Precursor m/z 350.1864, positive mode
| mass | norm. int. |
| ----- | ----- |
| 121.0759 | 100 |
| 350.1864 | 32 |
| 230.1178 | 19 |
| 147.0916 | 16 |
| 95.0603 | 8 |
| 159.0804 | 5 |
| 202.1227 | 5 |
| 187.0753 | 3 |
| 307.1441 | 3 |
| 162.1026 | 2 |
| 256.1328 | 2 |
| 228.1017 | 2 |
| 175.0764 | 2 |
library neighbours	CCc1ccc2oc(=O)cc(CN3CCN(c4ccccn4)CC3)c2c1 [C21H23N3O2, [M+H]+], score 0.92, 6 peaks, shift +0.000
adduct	[M+H]+
formula	C21H23N3O2
precursor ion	C21H24N3O2+
fragments	230.1178 C14H16NO2+; 159.0804 C11H11O+; 147.0916 C9H11N2+; 121.0759 C7H9N2+; 95.0603 C5H7N2+
rdbe	12
smiles	Cc1cc(C)c2c(CN3CCN(c4ccccn4)CC3)cc(=O)oc2c1
name	5,7-dimethyl-4-{[4-(pyridin-2-yl)piperazin-1-yl]methyl}-2H-chromen-2-one
instrument	Orbitrap ID-X
collision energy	NCE 30%
